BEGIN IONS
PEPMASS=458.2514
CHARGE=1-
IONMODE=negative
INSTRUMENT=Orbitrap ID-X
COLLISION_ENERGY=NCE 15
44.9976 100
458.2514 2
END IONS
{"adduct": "[M+HCOO]-", "formula": "C21H31N7O2", "smiles": "CCOc1ccc(-n2nnnc2CN2CCN(C(=O)NC3CCCCC3)CC2)cc1"}
